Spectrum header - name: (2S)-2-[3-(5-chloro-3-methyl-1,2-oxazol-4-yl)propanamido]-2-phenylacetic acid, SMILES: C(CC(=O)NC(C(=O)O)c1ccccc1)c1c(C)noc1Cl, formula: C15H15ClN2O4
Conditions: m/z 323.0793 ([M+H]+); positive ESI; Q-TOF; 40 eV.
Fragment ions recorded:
# 30-100%
79.0550; 106.0658; 107.0499; 130.0060; 135.0447
# 5-30%
75.9956; 77.0393
# 0-5%
102.0109; 108.0452; 144.0219
